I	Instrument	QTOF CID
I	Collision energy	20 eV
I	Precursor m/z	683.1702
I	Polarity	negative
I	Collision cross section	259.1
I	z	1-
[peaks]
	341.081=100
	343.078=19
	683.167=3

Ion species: [2M-H]-
Empirical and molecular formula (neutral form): C17H15ClN4O2
Which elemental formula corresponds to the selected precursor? C34H29Cl2N8O4-
What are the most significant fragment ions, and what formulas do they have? 341.081 C17H14ClN4O2-
